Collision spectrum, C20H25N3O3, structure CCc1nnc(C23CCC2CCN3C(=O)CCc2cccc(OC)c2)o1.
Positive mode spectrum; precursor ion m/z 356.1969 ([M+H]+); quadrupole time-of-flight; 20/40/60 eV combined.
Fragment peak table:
[[194.1297, 999] "C10H16N3O+",[356.1973, 497] "C20H26N3O3+",[96.0814, 477] "C6H10N+",[135.0815, 210] "C9H11O+",[138.1036, 184] "C7H12N3+",[82.0656, 146] "C5H8N+",[105.0706, 76] "C8H9+",[113.0717, 51],[163.0765, 38] "C10H11O2+",[91.0548, 36] "C7H7+",[103.0549, 29] "C8H7+",[300.1711, 29] "C17H22N3O2+",[79.0549, 27] "C6H7+",[77.0395, 27] "C6H5+",[139.0875, 20] "C7H11N2O+"]
Ion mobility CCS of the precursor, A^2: 178.8
